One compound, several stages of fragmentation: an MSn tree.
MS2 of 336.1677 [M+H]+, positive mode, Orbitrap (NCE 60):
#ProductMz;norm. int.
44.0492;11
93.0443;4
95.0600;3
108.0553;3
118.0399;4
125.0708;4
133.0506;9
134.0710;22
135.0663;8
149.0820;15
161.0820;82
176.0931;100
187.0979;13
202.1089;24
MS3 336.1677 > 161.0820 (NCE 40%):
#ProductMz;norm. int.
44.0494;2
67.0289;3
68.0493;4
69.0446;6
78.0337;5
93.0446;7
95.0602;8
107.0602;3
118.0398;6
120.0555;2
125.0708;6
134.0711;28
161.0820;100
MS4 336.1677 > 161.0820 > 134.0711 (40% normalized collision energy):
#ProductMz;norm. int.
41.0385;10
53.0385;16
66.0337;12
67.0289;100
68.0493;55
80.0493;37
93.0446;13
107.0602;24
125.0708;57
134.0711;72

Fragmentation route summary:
C16H18N9+ -(C8H9N5)-> C8H9N4+ -(CHN)-> C7H8N3+
Formula: C16H17N9
Name: 9-methyl-6-(4-{pyrazolo[1,5-a]pyrimidin-5-yl}piperazin-1-yl)-9H-purine
Smiles: Cn1cnc2c(N3CCN(c4ccn5nccc5n4)CC3)ncnc21
